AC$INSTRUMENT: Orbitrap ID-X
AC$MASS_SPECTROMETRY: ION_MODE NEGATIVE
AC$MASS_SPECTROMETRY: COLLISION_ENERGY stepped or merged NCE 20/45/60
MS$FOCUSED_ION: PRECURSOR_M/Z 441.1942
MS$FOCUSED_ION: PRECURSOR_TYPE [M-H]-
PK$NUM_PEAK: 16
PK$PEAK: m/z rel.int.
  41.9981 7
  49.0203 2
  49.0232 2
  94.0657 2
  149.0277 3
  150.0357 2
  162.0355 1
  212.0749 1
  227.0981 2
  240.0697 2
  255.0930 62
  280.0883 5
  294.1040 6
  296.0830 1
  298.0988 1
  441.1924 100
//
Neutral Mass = 442.2016
Fragments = 41.9981 CNO-
Formula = C23H27FN4O4
Smiles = C1COCCN1CC(O)CNC(=O)c1c(C)[nH]c(C=C2C(=O)Nc3ccc(F)cc32)c1C
